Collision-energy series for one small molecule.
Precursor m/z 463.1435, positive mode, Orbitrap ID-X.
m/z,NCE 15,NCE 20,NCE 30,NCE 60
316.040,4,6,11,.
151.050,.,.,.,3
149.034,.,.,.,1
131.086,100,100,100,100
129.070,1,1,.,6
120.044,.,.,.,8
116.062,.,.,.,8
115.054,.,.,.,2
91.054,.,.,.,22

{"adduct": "[M+H]+", "fragments": "131.086 C10H11+; 91.054 C7H7+", "formula": "C24H22N4O4S", "smiles": "O=C(NCc1ccc2c(c1)CCC2)c1ccc(NS(=O)(=O)c2ccc3[nH]c(=O)[nH]c3c2)cc1"}
